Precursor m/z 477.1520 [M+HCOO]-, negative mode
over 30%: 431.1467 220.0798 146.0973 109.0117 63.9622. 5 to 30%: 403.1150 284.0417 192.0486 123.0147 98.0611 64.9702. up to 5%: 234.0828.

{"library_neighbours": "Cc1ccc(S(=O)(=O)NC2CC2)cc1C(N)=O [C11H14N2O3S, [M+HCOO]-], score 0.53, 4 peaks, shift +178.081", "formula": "C22H28N2O3S2", "groups": "amide; sulfonamide; benzene ring; thiophene", "name": "5-CYCLOBUTANECARBONYL-N-[1-(4-ETHYLPHENYL)ETHYL]-4H,5H,6H,7H-THIENO[3,2-C]PYRIDINE-2-SULFONAMIDE", "smiles": "CCc1ccc(C(C)NS(=O)(=O)c2cc3c(s2)CCN(C(=O)C2CCC2)C3)cc1", "instrument": "Orbitrap ID-X, MSn scans merged into one pseudo-MS2", "collision_energy": "stepped or merged NCE 20/30/40/60"}
